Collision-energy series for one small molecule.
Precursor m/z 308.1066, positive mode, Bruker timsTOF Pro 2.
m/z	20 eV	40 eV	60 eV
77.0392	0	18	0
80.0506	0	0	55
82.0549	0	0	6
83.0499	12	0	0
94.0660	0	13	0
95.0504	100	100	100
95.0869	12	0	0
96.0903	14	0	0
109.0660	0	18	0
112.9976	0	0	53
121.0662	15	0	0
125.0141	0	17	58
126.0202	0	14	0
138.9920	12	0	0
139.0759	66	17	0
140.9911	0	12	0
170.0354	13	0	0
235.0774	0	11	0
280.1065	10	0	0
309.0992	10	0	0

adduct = [M+H-H2O]+
fragments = 170.0354 C8H9ClNO+; 139.0759 C8H11O2+; 126.0202 C5H4NO3+; 125.0141 C7H6Cl+; 121.0662 C8H9O+; 109.0660 C7H9O+; 95.0869 C7H11+; 95.0504 C6H7O+
formula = C16H20ClNO4
smiles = c1ccc(Cl)c(CC(=O)NCC(C(=O)O)C2CCOCC2)c1
